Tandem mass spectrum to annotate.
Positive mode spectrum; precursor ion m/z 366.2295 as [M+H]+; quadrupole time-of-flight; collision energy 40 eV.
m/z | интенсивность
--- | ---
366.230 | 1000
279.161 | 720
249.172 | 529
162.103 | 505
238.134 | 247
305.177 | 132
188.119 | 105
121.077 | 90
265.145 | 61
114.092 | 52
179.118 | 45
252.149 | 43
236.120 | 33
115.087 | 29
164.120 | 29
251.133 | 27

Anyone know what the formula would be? C21H27N5O
Connectivity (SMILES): Cc1ccc(-c2nn3c(N4CCN(CCO)CC4)cc(C)nc3c2C)cc1
